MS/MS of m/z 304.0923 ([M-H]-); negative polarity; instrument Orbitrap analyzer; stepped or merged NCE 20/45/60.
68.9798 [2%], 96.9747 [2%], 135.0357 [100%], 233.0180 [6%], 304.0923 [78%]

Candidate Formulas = C15H16FN3OS (-0.8 ppm), C9H16ClN7O3 (-2.4 ppm), C11H19ClF3NO3 (-3.2 ppm); 20 CHNOPSFCl formulas within 5 ppm
Formula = C15H16FN3OS
Rdbe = 9
Smiles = O=C(Cc1csc(Nc2ccc(F)cc2)n1)N1CCCC1
